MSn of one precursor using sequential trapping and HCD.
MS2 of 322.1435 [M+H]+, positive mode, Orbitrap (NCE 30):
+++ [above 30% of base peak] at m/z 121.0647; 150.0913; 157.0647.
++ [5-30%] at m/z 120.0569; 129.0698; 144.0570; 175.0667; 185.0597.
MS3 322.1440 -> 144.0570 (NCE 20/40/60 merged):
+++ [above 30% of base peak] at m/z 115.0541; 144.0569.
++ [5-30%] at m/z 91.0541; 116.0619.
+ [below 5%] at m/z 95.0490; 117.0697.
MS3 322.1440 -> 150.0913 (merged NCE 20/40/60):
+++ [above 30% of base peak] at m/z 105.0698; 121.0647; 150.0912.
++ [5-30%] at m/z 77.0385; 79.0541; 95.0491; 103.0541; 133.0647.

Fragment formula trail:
C20H20NO3+ -(C10H12NO2)-> C10H8O+
C20H20NO3+ -(C11H8O2)-> C9H12NO+
Anyone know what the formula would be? C20H19NO3. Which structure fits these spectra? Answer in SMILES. O=C(COc1ccc2ccccc2c1)NCCc1cccc(O)c1.
